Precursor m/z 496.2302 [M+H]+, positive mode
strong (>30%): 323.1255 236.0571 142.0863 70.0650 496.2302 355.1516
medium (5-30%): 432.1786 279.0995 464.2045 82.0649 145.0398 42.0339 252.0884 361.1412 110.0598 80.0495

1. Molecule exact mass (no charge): 495.2230
2. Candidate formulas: C24H29N7O5 (-0.2 ppm), C29H31F2NO4 (+1.6 ppm), C15H37N5O11S (+3.8 ppm); 113 CHNOPSFCl formulas within 5 ppm
3. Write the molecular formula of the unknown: C24H29N7O5
4. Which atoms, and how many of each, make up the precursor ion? C24H30N7O5+
5. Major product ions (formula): 323.1255 C16H15N6O2+, 236.0571 C12H6N5O+, 142.0863 C7H12NO2+
6. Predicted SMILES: COC(=O)Nc1ccc(-c2nc(N3CCOCC3)c3cnn(C4CCN(C(=O)OC)CC4)c3n2)cc1
7. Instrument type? Orbitrap ID-X, MSn scans merged into one pseudo-MS2
8. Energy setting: merged NCE 20/40/45/60
